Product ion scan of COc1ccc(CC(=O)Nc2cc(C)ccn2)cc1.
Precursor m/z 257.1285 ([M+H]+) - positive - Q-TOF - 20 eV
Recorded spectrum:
ABUNDANT, above 30% of base peak: 109.0764 121.0653 257.1292 | LESS ABUNDANT, 5-30%: 239.1183
